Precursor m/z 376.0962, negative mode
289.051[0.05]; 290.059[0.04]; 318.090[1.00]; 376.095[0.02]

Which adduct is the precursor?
[M-H]-
What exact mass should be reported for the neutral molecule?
377.1030
Formula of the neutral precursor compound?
C19H20ClNO5
Does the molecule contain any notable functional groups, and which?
carboxylic acid; amide; benzene ring; aryl chloride
Structure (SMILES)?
CCOc1cc(C(=O)NC(C)c2cccc(Cl)c2)ccc1OCC(=O)O
Instrument:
Bruker timsTOF Pro 2
Which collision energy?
20 eV
CCS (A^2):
202.1
